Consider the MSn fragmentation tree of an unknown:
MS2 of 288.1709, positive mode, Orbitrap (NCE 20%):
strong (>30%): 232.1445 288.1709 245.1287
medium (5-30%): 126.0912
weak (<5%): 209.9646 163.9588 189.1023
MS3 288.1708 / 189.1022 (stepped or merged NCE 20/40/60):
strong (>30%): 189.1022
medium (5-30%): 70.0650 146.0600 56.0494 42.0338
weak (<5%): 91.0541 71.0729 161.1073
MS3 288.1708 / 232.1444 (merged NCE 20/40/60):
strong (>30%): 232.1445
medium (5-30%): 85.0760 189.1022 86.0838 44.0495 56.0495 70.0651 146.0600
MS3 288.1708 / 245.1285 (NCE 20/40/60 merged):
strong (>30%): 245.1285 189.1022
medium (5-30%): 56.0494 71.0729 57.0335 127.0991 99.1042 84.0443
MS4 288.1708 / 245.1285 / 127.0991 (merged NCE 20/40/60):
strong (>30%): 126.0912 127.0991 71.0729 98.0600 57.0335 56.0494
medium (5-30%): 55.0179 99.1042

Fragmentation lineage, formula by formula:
C16H22N3O2+, minus C5H9NO gives C11H13N2O+
C16H22N3O2+, minus C3H4O gives C13H18N3O+
C16H22N3O2+, minus C2H5N gives C14H17N2O2+, minus C7H4NO gives C7H13NO+
- Adduct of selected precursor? [M+H]+
- State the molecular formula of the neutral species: C16H21N3O2
- Connectivity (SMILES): CCC(=O)N1CCN(CCOc2ccccc2C#N)CC1
